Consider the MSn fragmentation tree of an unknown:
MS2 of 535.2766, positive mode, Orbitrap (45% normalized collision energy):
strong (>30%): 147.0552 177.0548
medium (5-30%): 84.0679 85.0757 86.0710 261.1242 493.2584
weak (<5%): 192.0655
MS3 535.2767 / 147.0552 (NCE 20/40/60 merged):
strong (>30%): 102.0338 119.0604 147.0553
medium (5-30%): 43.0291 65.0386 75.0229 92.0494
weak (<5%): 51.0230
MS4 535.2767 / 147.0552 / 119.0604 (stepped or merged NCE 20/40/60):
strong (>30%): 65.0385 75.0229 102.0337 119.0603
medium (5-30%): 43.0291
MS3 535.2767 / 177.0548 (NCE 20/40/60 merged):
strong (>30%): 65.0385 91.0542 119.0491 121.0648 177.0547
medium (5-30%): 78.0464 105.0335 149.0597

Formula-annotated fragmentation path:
C27H35N8O4+, minus C19H28N6O3 gives C8H7N2O+, minus CO gives C7H7N2+
C27H35N8O4+, minus C17H26N8O gives C10H9O3+
Which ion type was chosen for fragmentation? [M+H]+
Molecular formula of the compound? C27H34N8O4
Give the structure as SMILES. COC(=O)c1cc(CN2CCN(C(=N)N)CC2)cc(C(=O)N2CCN(C(=O)c3ccc(C(=N)N)cc3)CC2)c1
